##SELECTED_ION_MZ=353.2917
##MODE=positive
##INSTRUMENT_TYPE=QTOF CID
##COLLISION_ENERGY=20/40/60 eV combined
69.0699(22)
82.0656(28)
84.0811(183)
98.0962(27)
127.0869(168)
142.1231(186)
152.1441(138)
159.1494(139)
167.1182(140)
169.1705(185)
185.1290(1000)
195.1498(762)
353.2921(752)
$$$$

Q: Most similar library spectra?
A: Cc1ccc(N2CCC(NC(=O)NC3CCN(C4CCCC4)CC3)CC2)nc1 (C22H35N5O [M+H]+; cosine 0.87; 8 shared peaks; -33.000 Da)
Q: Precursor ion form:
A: [M+H]+
Q: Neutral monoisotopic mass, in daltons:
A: 352.2838
Q: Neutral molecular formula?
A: C19H36N4O2
Q: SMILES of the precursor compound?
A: O=C(NCC1CCN(CCO)CC1)NC1CCN(C2CCCC2)CC1
